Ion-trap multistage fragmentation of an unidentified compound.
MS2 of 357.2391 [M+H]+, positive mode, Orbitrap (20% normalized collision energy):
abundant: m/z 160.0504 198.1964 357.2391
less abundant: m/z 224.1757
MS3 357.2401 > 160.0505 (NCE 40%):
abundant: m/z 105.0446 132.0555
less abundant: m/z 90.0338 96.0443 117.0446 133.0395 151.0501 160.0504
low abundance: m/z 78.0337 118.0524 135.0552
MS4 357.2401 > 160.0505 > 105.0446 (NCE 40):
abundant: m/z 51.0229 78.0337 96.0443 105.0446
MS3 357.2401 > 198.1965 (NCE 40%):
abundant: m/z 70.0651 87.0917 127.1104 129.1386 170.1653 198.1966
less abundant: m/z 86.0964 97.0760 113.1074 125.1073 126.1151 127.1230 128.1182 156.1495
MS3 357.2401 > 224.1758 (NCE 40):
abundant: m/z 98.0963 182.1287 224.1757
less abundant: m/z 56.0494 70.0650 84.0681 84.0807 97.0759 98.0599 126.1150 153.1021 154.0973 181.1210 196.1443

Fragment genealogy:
C19H29N6O+ -(C11H23N3)-> C8H6N3O+ -(C2HNO)-> C6H5N2+
C19H29N6O+ -(C8H5N3O)-> C11H24N3+
C19H29N6O+ -(C7H7N3)-> C12H22N3O+
Question: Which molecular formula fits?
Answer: C19H28N6O
Question: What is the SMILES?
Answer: CC(C)N1CCN(C2CCN(C(=O)Nc3cnn4ccccc34)C2)CC1
